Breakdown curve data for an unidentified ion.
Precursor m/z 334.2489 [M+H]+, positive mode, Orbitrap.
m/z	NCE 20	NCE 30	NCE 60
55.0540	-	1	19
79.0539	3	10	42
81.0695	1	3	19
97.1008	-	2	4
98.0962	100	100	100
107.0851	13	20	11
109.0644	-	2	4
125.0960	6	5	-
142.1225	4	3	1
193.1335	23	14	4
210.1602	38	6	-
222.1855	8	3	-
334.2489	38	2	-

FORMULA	C19H31N3O2
SMILES	CC(C)c1noc(C2(NC(=O)CCC3CCCC3)CCCCC2)n1
